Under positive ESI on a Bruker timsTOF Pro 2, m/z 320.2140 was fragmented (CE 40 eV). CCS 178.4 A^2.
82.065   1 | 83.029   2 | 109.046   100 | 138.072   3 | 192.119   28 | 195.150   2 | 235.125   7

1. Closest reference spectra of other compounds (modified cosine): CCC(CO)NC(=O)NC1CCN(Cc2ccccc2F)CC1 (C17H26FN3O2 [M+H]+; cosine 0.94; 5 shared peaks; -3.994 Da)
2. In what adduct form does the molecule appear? [M+H]+
3. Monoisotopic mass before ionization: 319.2060
4. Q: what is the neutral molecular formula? C18H26FN3O
5. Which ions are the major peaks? 235.125 C13H16FN2O+; 192.119 C12H15FN+; 109.046 C7H6F+
6. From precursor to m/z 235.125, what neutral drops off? C5H11N
7. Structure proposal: O=C(NCCC1CC1)NC1CCN(Cc2ccccc2F)CC1
